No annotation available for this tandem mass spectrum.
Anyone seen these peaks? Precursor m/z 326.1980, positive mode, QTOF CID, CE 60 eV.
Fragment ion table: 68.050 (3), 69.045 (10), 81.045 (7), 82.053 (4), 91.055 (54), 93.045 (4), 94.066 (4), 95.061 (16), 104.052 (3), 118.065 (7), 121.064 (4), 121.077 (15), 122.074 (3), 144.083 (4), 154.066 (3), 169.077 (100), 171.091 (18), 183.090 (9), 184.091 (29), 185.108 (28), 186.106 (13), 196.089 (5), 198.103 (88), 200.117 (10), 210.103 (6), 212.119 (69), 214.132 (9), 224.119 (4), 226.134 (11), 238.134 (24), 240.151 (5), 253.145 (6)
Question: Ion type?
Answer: [M+H]+
Question: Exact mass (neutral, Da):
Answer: 325.1903
Question: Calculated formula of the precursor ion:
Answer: C18H24N5O+
Question: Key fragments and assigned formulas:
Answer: 238.134 C15H16N3+; 212.119 C13H14N3+; 198.103 C12H12N3+; 171.091 C11H11N2+; 169.077 C11H9N2+; 121.077 C7H9N2+; 95.061 C5H7N2+; 91.055 C7H7+
Question: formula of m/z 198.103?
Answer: C12H12N3+
Question: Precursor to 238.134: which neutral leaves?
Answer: C3H8N2O
Question: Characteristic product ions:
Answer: 91.055 = benzyl/tropylium
Question: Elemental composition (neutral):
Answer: C18H23N5O
Question: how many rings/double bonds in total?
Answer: 10
Question: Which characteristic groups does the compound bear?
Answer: amide; tertiary amine; aniline nitrogen; benzene ring; piperazine; pyrimidine
Question: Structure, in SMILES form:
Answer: CC(C(N)=O)N1CCN(c2ccnc(Cc3ccccc3)n2)CC1
Question: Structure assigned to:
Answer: 2-[4-(2-benzylpyrimidin-4-yl)piperazin-1-yl]propanamide
